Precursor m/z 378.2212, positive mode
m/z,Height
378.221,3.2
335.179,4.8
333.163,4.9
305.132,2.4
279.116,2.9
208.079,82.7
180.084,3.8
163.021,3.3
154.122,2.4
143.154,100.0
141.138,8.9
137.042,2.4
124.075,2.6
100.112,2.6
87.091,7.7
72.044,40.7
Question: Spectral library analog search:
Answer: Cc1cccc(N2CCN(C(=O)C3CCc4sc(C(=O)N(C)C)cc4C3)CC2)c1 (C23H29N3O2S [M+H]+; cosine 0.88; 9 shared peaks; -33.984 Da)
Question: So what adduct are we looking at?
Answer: [M+H]+
Question: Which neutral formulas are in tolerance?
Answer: C20H31N3O2S (+0.6 ppm), C15H32ClN7S (+2.9 ppm), C17H29F2N3O4 (+3.5 ppm), C25H28FNO (-4.2 ppm), C17H30ClF2N5 (-4.9 ppm); 22 CHNOPSFCl formulas within 5 ppm
Question: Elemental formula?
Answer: C20H31N3O2S
Question: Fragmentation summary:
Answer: 208.079 C11H14NOS+, 143.154 C8H19N2+, 141.138 C8H17N2+, 87.091 C4H11N2+, 72.044 C3H6NO+
Question: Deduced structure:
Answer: CC(C)CN1CCN(C(=O)C2CCc3sc(C(=O)N(C)C)cc3C2)CC1
Question: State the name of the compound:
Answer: N,N-DIMETHYL-5-[4-(2-METHYLPROPYL)PIPERAZINE-1-CARBONYL]-4,5,6,7-TETRAHYDRO-1-BENZOTHIOPHENE-2-CARBOXAMIDE
Question: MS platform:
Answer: Orbitrap ID-X
Question: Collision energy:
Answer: NCE 45%
